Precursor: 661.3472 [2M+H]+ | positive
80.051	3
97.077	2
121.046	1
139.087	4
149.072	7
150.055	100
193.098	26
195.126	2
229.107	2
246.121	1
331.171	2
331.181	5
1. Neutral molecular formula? C17H22N4O3
2. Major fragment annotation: 193.098 C10H13N2O2+, 150.055 C8H8NO2+, 149.072 C8H9N2O+
3. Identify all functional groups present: amide, methoxy, pyridine, morpholine, pyrazole
4. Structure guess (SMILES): COc1nc(C)ccc1C(=O)N1CCOCC1c1c(C)n[nH]c1C
5. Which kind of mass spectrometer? Bruker timsTOF Pro 2
6. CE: 60 eV
7. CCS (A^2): 254.2
